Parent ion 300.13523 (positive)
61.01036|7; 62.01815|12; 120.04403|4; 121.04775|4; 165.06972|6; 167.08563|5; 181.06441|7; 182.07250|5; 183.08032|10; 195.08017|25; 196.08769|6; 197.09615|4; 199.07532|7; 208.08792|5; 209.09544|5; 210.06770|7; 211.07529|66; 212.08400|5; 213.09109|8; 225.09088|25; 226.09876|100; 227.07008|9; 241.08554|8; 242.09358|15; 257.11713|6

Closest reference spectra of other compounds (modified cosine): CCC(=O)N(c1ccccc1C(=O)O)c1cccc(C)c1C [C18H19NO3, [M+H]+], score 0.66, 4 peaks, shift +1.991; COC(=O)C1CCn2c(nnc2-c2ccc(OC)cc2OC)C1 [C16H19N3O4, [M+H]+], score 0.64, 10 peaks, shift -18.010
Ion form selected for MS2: [M]+
Which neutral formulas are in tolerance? C8H18F2N6O4 (+0.1 ppm), C18H20O4 (-1.3 ppm), C8H22Cl2N8 (+4.4 ppm); 18 CHNOPSFCl formulas within 5 ppm
Which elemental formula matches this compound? C18H20O4
Fragment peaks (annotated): 226.09876 C15H14O2+, 211.07529 C14H11O2+, 195.08017 C14H11O+
Note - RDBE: 9
Functional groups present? methoxy, benzene ring
Elucidated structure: COc1cc2c(cc1OC)-c1cc(OC)c(OC)cc1CC2
Name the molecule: 2,3,6,7-tetramethoxy-9,10-dihydrophenanthrene
Which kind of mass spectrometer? Orbitrap ID-X
Which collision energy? NCE 60
